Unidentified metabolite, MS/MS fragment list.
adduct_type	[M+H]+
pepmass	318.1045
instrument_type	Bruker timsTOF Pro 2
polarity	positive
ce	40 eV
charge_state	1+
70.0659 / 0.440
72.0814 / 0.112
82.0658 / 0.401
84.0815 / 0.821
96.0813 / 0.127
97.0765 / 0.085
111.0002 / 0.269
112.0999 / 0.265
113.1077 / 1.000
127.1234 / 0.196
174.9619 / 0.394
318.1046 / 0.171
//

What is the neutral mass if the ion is [M+H]+? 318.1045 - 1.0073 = 317.0972 Da.
Elemental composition C13H20ClN3O2S (+2.4 ppm, RDBE 5), picked from 57 formulas within 10 ppm.
Fragments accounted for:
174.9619 C6H4ClO2S+, loss of C7H17N3
113.1077 C6H13N2+, loss of C7H8ClNO2S
84.0815 C5H10N+, loss of C8H11ClN2O2S
82.0658 C5H8N+, loss of C8H13ClN2O2S
70.0659 C4H8N+, loss of C9H13ClN2O2S
Fragment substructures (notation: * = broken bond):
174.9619 *S(=O)(=O)c1ccc(Cl)cc1
113.1077 *C1CN(C)CCN1C
70.0659 *CCN(C)C*
These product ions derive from CN1CCN(C)C(CNS(=O)(=O)c2ccc(Cl)cc2)C1, molecular formula C13H20ClN3O2S.
